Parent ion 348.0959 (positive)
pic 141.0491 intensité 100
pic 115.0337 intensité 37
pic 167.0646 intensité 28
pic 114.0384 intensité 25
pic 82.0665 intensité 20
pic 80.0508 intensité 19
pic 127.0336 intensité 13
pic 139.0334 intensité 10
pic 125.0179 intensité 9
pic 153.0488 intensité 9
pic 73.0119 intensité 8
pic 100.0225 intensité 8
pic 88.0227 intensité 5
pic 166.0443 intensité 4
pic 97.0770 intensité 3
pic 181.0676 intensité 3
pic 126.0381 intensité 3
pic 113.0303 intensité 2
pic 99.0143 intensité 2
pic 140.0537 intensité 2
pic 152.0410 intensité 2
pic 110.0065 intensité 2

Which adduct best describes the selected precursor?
[M+H]+
What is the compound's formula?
C15H17N5OS2
Which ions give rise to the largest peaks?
167.0646 C8H11N2S+, 141.0491 C6H9N2S+, 115.0337 C4H7N2S+
Give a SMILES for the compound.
Cc1csc(N2CCN(Cc3nc(-c4ccsc4)no3)CC2)n1
Name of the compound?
1-(4-methyl-1,3-thiazol-2-yl)-4-{[3-(thiophen-3-yl)-1,2,4-oxadiazol-5-yl]methyl}piperazine
Which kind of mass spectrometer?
Bruker timsTOF Pro 2
Energy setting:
60 eV
CCS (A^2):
182.1
